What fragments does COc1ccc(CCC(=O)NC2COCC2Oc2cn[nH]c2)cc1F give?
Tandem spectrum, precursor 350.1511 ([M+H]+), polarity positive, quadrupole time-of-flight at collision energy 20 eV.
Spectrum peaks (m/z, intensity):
TALL (>30%): 170.0930, 350.1509 [C17H21FN3O4+]
MEDIUM (5-30%): 139.0564 [C8H8FO+], 153.0671, 332.1418 [C17H19FN3O3+]
SHORT (<5%): 135.0563, 143.0825 [C6H11N2O2+], 152.0827
Ion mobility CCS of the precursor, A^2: 172.9
